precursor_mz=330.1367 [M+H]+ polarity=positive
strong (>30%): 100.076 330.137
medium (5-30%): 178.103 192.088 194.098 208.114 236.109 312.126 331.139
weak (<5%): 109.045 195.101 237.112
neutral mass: 329.1288
formula: C16H16FN5O2
smiles: CC1CN(C(=O)Cn2cnc(C#N)n2)CC(c2ccc(F)cc2)O1
instrument: Bruker timsTOF Pro 2
collision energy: 20 eV
ccs: 188.3
